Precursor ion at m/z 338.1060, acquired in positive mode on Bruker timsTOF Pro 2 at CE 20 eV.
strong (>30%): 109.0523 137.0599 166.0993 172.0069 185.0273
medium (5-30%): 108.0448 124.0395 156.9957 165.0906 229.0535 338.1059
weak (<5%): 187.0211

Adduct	[M+H]+
Formula	C16H19NO5S
Smiles	CCOc1ccc(OCC)c(S(=O)(=O)Nc2cccc(O)c2)c1
Name	2,5-diethoxy-N-(3-hydroxyphenyl)benzene-1-sulfonamide
